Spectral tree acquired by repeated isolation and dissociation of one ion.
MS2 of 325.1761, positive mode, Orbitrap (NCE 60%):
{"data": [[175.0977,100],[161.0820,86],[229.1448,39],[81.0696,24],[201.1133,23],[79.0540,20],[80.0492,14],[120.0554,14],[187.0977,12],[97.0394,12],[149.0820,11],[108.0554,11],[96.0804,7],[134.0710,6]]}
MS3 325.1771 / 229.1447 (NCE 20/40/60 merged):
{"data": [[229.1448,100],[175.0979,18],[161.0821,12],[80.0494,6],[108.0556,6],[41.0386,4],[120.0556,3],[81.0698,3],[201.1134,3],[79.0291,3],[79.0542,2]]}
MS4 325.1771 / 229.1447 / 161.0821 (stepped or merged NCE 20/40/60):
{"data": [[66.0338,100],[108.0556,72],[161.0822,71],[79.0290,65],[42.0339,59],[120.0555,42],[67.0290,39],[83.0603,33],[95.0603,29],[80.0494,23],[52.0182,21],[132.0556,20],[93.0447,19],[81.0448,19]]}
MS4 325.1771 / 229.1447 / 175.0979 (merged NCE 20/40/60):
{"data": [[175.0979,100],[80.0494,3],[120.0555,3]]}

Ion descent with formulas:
C17H21N6O+, minus C4H4N2O gives C13H17N4+, minus C5H8 gives C8H9N4+
C17H21N6O+, minus C4H4N2O gives C13H17N4+, minus C4H6 gives C9H11N4+
adduct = [M+H]+
formula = C17H20N6O
smiles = C1(COc2ncccn2)CCCN(c2cc(C)nc3ccnn23)C1
